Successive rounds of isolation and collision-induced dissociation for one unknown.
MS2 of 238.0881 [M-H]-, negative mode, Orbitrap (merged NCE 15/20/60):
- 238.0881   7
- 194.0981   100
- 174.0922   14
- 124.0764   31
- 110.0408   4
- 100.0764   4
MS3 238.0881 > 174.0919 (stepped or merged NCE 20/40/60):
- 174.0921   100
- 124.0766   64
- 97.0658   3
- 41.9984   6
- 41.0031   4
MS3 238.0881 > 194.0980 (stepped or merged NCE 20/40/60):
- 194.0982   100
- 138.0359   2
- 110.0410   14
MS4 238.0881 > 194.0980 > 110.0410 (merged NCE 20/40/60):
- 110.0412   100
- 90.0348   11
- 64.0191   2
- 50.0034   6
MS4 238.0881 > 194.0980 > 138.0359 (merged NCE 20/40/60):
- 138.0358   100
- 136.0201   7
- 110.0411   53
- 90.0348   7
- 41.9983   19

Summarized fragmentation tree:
C12H13FNO3- -(CHFO2)-> C11H12NO-
C12H13FNO3- -(CO2)-> C11H13FNO- -(C5H8O)-> C6H5FN-
C12H13FNO3- -(CO2)-> C11H13FNO- -(C4H8)-> C7H5FNO-
1. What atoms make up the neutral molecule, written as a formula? C12H14FNO3
2. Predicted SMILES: CC(C)(C)C(=O)Nc1ccc(F)c(C(=O)O)c1
